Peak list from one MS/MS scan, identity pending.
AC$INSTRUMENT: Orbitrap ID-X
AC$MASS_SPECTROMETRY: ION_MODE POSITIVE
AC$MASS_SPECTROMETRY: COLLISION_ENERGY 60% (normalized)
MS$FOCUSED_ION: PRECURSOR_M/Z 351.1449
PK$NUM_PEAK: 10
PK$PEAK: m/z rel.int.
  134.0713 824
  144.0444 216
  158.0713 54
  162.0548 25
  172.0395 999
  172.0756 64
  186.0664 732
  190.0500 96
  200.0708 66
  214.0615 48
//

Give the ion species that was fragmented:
[M+H]+
What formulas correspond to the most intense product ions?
186.0664 C10H8N3O+, 172.0395 C10H6NO2+, 134.0713 C7H8N3+
Give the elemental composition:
C19H18N4O3
Ring/double-bond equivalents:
13
Identify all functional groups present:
amide, aniline nitrogen, benzene ring, imidazole
Suggested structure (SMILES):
CCOc1ccccc1NC(=O)C1CC(=O)n2c(nc3ccccc32)N1
Known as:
N-(2-ethoxyphenyl)-4-oxo-1,2,3,4-tetrahydropyrimido[1,2-a]benzimidazole-2-carboxamide
